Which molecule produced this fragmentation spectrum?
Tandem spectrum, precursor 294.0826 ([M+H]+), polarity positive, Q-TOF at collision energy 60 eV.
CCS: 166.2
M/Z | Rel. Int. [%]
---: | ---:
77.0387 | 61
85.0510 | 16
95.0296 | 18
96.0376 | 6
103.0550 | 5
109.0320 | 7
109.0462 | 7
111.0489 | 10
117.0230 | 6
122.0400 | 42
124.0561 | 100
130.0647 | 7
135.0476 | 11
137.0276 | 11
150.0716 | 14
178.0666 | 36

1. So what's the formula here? C12H12FN5OS
2. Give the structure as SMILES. Nc1nnc(SC2CCN(c3ccccc3F)C2=O)[nH]1
